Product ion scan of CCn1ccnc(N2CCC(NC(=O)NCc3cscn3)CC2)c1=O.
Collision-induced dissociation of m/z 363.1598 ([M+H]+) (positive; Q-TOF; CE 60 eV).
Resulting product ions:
strong (>30%): 98.0064 124.0513 150.0670 152.0828
medium (5-30%): 70.9960 97.0404 125.0714 178.0979
Collision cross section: 185.1
